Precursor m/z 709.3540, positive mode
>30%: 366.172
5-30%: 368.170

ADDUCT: [2M+Na]+
FORMULA: C17H29NO4S
FRAGMENTS: 366.172 C17H29NNaO4S+
INSTRUMENT: Bruker timsTOF Pro 2
COLLISION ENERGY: 40 eV
CCS: 260.1
